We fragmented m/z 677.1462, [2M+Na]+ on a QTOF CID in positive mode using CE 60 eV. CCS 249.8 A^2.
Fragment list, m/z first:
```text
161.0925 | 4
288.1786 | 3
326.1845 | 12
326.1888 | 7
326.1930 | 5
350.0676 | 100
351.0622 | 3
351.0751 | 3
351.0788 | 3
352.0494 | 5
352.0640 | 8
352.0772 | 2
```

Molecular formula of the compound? C14H17NO6S
Structural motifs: carboxylic acid, sulfonamide, benzene ring
Which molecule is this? 2-(N-cyclobutyl-2,3-dihydro-1,4-benzodioxine-5-sulfonamido)acetic acid
Enter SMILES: O=C(O)CN(C1CCC1)S(=O)(=O)c1cccc2c1OCCO2
